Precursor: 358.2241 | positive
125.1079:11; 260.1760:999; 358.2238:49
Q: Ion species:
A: [M+H]+
Q: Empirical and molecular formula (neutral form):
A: C19H27N5O2
Q: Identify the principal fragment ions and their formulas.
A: 260.1760 C15H22N3O+
Q: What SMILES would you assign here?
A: CCc1noc(C(C)N2CCN(CC(=O)NCc3ccccc3)CC2)n1
Q: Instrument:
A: Bruker timsTOF Pro 2
Q: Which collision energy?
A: 20 eV
Q: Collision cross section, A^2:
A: 196.0
